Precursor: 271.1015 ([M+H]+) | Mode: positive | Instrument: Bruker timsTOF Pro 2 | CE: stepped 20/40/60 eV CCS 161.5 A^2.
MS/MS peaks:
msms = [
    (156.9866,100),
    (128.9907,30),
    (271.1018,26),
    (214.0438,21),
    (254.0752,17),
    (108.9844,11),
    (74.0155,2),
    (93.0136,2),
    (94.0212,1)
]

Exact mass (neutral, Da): 270.0935. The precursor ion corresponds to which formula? C13H17ClFN2O+. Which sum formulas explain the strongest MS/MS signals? 254.0752 C13H14ClFNO+, 214.0438 C10H10ClFNO+, 156.9866 C7H3ClFO+, 128.9907 C6H3ClF+, 108.9844 C6H2Cl+. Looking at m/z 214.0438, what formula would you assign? C10H10ClFNO+. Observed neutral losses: H3N (ammonia) to 254.0752. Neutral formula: C13H16ClFN2O. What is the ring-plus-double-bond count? 6. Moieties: amide; secondary amine; benzene ring; piperazine; aryl fluoride; aryl chloride. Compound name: 1-(2-chloro-6-fluorobenzoyl)-3,5-dimethylpiperazine. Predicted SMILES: CC1CN(C(=O)c2c(F)cccc2Cl)CC(C)N1.
